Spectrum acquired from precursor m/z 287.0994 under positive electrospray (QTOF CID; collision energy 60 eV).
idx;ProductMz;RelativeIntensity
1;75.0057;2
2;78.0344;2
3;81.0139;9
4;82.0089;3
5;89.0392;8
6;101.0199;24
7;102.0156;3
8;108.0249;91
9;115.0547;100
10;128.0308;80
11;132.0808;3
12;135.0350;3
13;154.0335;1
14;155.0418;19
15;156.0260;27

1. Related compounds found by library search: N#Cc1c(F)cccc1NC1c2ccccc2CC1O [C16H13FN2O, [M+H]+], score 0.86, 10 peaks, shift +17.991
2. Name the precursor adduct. [M+H]+
3. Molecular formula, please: C16H12F2N2O
4. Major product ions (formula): 128.0308 C6H4F2N+, 115.0547 C9H7+, 108.0249 C6H3FN+
5. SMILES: N#Cc1cc(F)c(NC2c3ccccc3CC2O)c(F)c1
